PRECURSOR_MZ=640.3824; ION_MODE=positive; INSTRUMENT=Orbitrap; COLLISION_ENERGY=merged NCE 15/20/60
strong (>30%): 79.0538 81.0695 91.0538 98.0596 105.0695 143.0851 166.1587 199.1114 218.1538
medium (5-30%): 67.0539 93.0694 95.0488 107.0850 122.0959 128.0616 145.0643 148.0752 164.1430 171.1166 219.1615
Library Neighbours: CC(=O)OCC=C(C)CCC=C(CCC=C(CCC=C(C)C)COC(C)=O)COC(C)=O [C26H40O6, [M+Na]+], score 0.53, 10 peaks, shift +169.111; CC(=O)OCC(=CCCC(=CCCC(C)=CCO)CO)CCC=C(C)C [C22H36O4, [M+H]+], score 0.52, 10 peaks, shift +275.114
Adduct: [M+H]+
Formula: C37H53NO8
Fragments: 218.1538 C14H20NO+; 143.0851 C11H11+; 105.0695 C8H9+; 98.0596 C5H8NO+; 91.0538 C7H7+
Class: Macrolides and analogues / Milbemycins
Groups: lactone, alcohol
Name: Moxidectin
Smiles: OC1C(C)=CC2C(=O)OC3CC(CC=C(C)CC(C)C=CC=C4COC1C42O)OC1(CC(=NOC)C(C)C(C(C)=CC(C)C)O1)C3
